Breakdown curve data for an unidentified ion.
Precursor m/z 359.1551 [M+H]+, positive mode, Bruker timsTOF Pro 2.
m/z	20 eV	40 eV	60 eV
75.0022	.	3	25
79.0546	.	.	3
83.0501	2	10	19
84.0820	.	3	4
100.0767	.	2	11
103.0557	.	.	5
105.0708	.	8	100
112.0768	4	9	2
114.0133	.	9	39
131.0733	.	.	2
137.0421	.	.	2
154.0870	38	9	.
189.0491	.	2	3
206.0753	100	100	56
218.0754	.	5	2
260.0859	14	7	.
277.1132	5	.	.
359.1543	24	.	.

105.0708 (C8H9+) becomes the base peak at high energy, while 206.0753 (C10H12N3S+) holds that role at low energy.
1. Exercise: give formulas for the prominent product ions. 260.0859 C13H14N3OS+, 206.0753 C10H12N3S+, 154.0870 C8H12NO2+, 114.0133 C3H4N3S+, 105.0708 C8H9+, 100.0767 C5H10NO+, 83.0501 C5H7O+
2. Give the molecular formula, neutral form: C18H22N4O2S
3. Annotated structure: C1CCC1C(=O)NCCC(=O)Nc1nnc(Cc2ccc(C)cc2)s1
4. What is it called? 3-(cyclobutylformamido)-N-{5-[(4-methylphenyl)methyl]-1,3,4-thiadiazol-2-yl}propanamide
